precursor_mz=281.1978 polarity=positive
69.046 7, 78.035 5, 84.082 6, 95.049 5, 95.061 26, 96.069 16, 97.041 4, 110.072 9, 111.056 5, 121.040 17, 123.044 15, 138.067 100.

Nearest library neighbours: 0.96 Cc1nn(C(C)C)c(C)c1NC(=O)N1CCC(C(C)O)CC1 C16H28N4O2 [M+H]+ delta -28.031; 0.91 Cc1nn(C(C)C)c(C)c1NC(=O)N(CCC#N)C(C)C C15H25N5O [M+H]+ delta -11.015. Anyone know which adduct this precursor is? [M+H]+. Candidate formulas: C11H25FN4O3 (-1.9 ppm), C14H24N4O2 (+2.1 ppm), C13H29ClN2O2 (-4.4 ppm), C11H28N4O2S (-9.9 ppm); 7 CHNOPSFCl formulas within 10 ppm. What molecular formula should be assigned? C14H24N4O2. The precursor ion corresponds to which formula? C14H25N4O2+. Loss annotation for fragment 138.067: C8H17NO. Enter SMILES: Cc1nn(C(C)C)c(C)c1NC(=O)N1CCCC1CO. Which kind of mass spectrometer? Bruker timsTOF Pro 2. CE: 60 eV. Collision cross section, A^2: 171.2.
